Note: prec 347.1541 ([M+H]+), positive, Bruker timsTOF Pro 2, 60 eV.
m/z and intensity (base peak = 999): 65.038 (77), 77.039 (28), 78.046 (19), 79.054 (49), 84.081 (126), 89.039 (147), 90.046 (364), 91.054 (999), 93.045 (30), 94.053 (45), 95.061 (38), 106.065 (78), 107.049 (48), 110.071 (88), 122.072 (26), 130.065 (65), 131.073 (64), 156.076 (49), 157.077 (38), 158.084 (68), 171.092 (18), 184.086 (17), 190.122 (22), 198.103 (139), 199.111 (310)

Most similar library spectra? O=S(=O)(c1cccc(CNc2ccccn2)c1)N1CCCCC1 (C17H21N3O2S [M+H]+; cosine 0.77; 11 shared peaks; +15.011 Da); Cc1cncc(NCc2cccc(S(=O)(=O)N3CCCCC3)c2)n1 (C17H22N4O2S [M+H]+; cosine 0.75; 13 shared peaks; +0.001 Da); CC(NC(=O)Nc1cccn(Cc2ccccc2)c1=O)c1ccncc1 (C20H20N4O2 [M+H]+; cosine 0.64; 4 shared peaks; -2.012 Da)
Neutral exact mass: 346.1463
From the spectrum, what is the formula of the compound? C17H22N4O2S
Structure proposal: Cc1nccc(NCc2cccc(S(=O)(=O)N3CCCCC3)c2)n1
